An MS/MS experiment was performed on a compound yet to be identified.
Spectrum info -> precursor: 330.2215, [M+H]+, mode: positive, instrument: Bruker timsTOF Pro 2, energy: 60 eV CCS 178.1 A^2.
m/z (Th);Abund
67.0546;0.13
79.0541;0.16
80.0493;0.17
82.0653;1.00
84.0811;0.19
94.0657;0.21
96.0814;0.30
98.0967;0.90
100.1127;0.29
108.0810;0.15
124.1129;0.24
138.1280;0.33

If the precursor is [M+H]+, then M = 330.2215 - 1.0073 = 329.2142 Da.
16 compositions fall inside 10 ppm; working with C16H31N3O2S (+1.6 ppm; RDBE 3).
Here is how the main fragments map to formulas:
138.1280 C9H16N+, loss of C7H16N2O2S
124.1129 C8H14N+, loss of C8H18N2O2S
100.1127 C6H14N+, loss of C10H18N2O2S
98.0967 C6H12N+, loss of C10H20N2O2S
96.0814 C6H10N+, loss of C10H22N2O2S
94.0657 C6H8N+, loss of C10H24N2O2S
82.0653 C5H8N+, loss of C11H24N2O2S
Each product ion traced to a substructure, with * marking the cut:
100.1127 *N1CCC(C)CC1
98.0967 *N1CCC(C)CC1
96.0814 *N1CCC(C)CC1
94.0657 *C(*)C1NCC1(C)C
Assigned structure CC1CCN(S(=O)(=O)N2CCC(C3NCC3(C)C)CC2)CC1; molecular formula C16H31N3O2S.
